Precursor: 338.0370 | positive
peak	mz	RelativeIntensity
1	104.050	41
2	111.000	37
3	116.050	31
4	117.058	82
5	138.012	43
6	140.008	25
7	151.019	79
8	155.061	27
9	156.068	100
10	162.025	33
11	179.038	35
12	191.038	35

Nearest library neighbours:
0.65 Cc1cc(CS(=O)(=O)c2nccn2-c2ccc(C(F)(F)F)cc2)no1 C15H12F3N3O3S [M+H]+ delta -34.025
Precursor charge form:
[M+H]+
Formula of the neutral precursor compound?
C14H12ClN3O3S
What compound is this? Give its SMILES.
Cc1cc(CS(=O)(=O)c2nccn2-c2cccc(Cl)c2)no1
MS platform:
Bruker timsTOF Pro 2
Energy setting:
60 eV
Collision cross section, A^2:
169.4
